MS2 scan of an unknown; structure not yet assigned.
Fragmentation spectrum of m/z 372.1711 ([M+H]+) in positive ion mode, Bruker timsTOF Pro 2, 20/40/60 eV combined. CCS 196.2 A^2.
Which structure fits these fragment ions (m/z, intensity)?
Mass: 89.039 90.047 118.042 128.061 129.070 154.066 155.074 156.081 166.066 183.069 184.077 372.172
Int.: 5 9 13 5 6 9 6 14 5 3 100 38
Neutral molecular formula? C23H21N3O2
SMILES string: O=C(c1ccc(Cn2cccc2)cc1)N1CCC2(C1)C(=O)Nc1ccccc12
